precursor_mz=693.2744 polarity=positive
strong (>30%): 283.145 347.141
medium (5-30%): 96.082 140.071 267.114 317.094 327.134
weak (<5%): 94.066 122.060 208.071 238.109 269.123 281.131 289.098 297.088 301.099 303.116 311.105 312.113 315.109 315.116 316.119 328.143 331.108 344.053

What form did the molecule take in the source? [2M+H]+. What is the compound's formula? C18H19FN2O4. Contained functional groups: carboxylic acid, methoxy, benzene ring, pyrimidine, aryl fluoride. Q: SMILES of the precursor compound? COc1cc(F)c(C=Cc2ncc(C(=O)O)c(C(C)C)n2)cc1OC. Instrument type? Bruker timsTOF Pro 2. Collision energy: 60 eV. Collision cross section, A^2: 262.5.
